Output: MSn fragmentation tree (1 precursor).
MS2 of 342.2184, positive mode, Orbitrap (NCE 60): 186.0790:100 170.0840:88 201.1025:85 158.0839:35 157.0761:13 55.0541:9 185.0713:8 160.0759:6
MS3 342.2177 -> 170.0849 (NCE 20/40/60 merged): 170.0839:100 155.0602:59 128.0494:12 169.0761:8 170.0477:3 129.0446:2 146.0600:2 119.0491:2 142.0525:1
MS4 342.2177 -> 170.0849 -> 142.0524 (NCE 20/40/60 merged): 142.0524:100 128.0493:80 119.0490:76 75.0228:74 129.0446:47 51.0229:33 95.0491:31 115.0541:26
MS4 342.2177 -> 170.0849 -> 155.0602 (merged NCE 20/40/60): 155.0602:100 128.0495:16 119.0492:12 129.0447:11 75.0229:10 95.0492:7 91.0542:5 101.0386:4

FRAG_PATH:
C20H28N3O2+ -(C9H18NO2)-> C11H10N2+ -(C2H4)-> C9H6N2+
C20H28N3O2+ -(C9H18NO2)-> C11H10N2+ -(CH3)-> C10H7N2+
How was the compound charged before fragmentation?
[M+H]+
Formula:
C20H27N3O2
Please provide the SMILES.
COc1ccc(C(NC(=O)C2CCCCCC2)c2nccn2C)cc1
